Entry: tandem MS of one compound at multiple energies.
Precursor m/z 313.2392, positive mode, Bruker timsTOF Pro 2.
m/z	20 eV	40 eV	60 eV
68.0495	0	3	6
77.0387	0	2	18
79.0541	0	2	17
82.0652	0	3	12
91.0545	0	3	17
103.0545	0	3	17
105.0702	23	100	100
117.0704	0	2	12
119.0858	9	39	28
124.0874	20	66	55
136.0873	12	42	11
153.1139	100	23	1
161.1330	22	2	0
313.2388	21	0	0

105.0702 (C8H9+) becomes the base peak at high energy, while 153.1139 (C7H13N4+) holds that role at low energy.
{"adduct": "[M+H]+", "formula": "C19H28N4", "smiles": "Cc1ccccc1C(NCc1nnc(C2CC2)n1C)C(C)(C)C"}
